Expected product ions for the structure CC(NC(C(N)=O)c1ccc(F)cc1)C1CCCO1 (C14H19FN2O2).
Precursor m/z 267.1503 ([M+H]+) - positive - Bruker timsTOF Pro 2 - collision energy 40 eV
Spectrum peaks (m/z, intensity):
[97.0451 | 22% C6H6F+; 99.0808 | 12% C6H11O+; 109.0453 | 13% C7H6F+; 116.1077 | 2% C6H14NO+; 124.0563 | 100% C7H7FN+; 152.0508 | 4% C8H7FNO+; 222.1297 | 4% C13H17FNO+]
CCS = 158.9
